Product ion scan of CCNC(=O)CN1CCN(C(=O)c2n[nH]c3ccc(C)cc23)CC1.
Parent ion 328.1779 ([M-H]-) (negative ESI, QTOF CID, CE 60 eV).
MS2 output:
MEDIUM (5 to 30%): m/z 102.0471 130.0423 130.0529 243.1254
LARGE (over 30%): m/z 131.0610
Collision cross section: 268.8
